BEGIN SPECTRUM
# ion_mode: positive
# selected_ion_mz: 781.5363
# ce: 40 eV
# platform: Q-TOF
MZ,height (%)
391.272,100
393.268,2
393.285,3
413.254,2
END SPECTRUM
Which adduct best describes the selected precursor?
[2M+H]+
Formula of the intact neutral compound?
C21H34N4O3
